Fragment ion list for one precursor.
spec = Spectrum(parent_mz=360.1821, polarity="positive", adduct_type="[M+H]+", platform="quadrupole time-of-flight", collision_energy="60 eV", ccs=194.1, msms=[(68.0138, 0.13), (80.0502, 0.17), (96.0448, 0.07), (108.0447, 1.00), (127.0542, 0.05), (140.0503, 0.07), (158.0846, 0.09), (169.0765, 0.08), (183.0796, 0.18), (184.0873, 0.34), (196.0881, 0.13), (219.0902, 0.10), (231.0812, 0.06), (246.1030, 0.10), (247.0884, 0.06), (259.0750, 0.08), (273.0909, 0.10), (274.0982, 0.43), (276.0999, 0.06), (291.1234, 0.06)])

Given [M+H]+, one obtains M = 360.1821 - 1.0073 = 359.1748 Da.
Entry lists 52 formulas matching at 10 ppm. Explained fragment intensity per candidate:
C21H21N5O +0.6 ppm, 100%
C13H25N7O3S +2.4 ppm, 75%
C20H26ClN3O -4.5 ppm, 74%
Of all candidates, C21H21N5O explains the product ions best (+0.6 ppm, RDBE 14).
Fragment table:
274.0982 C17H12N3O+, loss of C4H10N2
273.0909 C17H11N3O+, loss of C4H11N2
246.1030 C16H12N3+, loss of C5H10N2O
196.0881 C12H10N3+, loss of C9H12N2O
184.0873 C11H10N3+, loss of C10H12N2O
169.0765 C11H9N2+, loss of C10H13N3O
158.0846 C10H10N2+, loss of C11H12N3O
108.0447 C6H6NO+, loss of C15H16N4
80.0502 C5H6N+, loss of C16H16N4O
The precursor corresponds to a C21H21N5O species with structure Cc1c(C#N)c(NCc2cc(OC3CCNC3)ccn2)nc2ccccc12.
